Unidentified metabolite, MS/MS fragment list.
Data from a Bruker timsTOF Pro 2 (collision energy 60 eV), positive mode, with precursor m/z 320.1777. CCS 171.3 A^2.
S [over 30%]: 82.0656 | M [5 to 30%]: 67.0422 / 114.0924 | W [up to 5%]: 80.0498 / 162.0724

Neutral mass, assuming [M+H]+: 320.1777 - 1.0073 = 319.1704 Da.
22 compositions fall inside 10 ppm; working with C17H22FN3O2 (+2.6 ppm; RDBE 8).
Explained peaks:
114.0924 C6H12NO+, loss of C11H11FN2O
82.0656 C5H8N+, loss of C12H15FN2O2
80.0498 C5H6N+, loss of C12H17FN2O2
67.0422 C4H5N+, loss of C13H18FN2O2
Identified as COC1CC(C(=O)NCCc2c[nH]c3ccc(F)cc23)N(C)C1 (molecular formula C17H22FN3O2).
